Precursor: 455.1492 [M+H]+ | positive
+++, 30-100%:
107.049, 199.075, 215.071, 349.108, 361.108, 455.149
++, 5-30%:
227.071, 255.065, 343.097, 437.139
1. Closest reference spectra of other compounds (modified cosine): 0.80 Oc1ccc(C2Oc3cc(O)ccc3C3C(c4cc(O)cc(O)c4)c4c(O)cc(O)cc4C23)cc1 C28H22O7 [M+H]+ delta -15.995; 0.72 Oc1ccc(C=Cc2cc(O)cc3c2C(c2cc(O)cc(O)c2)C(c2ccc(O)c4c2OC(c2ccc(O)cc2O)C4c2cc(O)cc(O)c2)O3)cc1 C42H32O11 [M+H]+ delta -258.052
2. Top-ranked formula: C28H22O6
3. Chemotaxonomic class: Phenylpropanoids and polyketides / 2-arylbenzofuran flavonoids
4. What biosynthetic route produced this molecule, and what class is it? Shikimates and Phenylpropanoids > Stilbenoids > Oligomeric stibenes
5. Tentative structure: c1c(O)cc2c(c1C=Cc1ccc(O)cc1)C(c1cc(O)cc(O)c1)C(c1ccc(O)cc1)O2
6. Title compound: Epsilon-viniferin
7. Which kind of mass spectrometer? Orbitrap ID-X
8. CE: 20% (normalized)
